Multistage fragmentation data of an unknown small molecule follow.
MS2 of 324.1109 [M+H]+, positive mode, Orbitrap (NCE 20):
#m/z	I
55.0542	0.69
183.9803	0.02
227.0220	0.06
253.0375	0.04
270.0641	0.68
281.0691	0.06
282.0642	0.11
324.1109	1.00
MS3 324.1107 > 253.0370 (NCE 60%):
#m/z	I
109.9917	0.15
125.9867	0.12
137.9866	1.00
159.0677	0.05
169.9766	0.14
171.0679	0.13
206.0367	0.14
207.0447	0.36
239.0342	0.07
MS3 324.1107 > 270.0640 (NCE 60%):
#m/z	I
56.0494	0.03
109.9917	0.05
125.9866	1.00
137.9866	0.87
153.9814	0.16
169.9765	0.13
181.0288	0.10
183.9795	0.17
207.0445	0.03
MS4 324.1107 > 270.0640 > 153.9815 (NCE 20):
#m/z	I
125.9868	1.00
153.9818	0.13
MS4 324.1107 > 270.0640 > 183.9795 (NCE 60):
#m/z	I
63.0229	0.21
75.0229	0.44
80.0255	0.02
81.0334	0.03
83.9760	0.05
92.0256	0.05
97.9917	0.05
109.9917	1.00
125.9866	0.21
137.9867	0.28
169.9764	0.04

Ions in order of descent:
C15H19ClN3O3+ -(C4H9N)-> C11H10ClN2O3+
C15H19ClN3O3+ -(C4H6)-> C11H13ClN3O3+ -(C4H10N3O)-> C7H3ClO2+
C15H19ClN3O3+ -(C4H6)-> C11H13ClN3O3+ -(C4H10N2)-> C7H3ClNO3+
1. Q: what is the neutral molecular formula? C15H18ClN3O3
2. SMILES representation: O=C(c1ccc([N+](=O)[O-])cc1Cl)N1CCN(CC2CC2)CC1
